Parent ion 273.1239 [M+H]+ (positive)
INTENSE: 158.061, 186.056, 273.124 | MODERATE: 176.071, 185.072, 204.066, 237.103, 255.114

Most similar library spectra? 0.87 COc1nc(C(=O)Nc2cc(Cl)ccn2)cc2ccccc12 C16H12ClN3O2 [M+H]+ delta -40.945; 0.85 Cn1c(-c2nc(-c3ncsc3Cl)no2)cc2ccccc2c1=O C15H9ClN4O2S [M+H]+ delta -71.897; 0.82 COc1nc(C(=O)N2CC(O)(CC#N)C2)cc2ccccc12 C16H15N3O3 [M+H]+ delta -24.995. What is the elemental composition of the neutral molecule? C15H16N2O3. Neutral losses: H2O (water) to 255.114. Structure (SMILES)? COc1ccc2nc(C(=O)NC3CC(O)C3)ccc2c1. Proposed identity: 6-methoxy-N-[(1s,3s)-3-hydroxycyclobutyl]quinoline-2-carboxamide. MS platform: Bruker timsTOF Pro 2. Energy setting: 20 eV. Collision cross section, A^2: 165.4.
